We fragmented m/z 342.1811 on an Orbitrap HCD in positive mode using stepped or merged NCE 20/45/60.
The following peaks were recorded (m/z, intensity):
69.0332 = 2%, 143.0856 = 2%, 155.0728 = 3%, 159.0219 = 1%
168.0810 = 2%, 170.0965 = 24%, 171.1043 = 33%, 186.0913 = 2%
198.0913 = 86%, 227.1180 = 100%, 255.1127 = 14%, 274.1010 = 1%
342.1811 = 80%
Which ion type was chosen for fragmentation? [M+H]+. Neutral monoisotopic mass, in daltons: 341.1739. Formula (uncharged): C19H23N3O3. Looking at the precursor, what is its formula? C19H24N3O3+. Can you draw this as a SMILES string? CCc1nc2ccccc2c(C(=O)NCC(=O)N2CCOCC2)c1C.
